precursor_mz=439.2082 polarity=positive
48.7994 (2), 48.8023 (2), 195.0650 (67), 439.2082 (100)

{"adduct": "[M+H]+", "formula": "C22H26N6O4", "name": "9-methyl-6-[5-(3,4,5-trimethoxybenzoyl)-octahydropyrrolo[3,4-c]pyrrol-2-yl]-9H-purine", "smiles": "COc1cc(C(=O)N2CC3CN(c4ncnc5c4ncn5C)CC3C2)cc(OC)c1OC", "instrument": "Orbitrap ID-X", "collision_energy": "NCE 20"}
